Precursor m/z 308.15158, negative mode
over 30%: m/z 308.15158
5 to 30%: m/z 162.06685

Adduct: [M-H]-
Candidate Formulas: C13H24FNO6 (+0.3 ppm), C17H19N5O (-0.3 ppm), C17H27NS2 (+1.2 ppm), C9H23N7O3S (+1.8 ppm), C14H28FNOS2 (-2.5 ppm); 11 CHNOPSFCl formulas within 5 ppm
Formula: C17H19N5O
Fragments: 162.06685 C8H8N3O-
Smiles: Cc1c(NC(=O)c2cc(C#N)cc(N(C)C)c2)n[nH]c1C1CC1
Instrument: Orbitrap ID-X
Collision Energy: 20% (normalized)
